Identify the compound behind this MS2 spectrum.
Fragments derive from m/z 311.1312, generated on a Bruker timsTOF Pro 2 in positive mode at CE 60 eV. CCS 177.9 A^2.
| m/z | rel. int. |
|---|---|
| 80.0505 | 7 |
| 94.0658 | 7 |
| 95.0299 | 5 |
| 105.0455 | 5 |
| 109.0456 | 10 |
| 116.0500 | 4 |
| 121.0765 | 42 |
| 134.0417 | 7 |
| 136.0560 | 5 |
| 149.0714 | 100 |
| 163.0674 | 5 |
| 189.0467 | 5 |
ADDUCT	[M+H]+
NEUTRAL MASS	310.1230
PRECURSOR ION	C17H16FN4O+
FRAGMENTS	189.0467 C10H6FN2O+, 163.0674 C9H8FN2+, 149.0714 C8H9N2O+, 121.0765 C7H9N2+, 109.0456 C7H6F+, 95.0299 C6H4F+
DIAGNOSTIC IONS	109.0456 = fluorobenzyl
FORMULA	C17H15FN4O
RDBE	12
GROUPS	amide; benzene ring; pyridine; pyrazole; aryl fluoride
SMILES	c1cc(C)nc(C)c1NC(=O)c1ccn(-c2cccc(F)c2)n1
